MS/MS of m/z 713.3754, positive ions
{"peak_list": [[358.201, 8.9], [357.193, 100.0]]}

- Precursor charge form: [2M+H]+
- What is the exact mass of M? 356.1848
- Based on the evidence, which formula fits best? C19H24N4O3
- What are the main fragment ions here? 357.193 C19H25N4O3+
- Which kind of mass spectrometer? Bruker timsTOF Pro 2
- Collision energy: 20 eV
- CCS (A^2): 253.8
